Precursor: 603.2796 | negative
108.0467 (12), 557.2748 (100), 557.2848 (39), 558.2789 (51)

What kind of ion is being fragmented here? [2M-H]-. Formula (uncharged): C17H19FN2O2. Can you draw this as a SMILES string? CCOc1ccccc1NC(=O)CNc1ccc(C)cc1F. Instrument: Bruker timsTOF Pro 2. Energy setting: stepped 20/40/60 eV. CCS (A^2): 253.9.
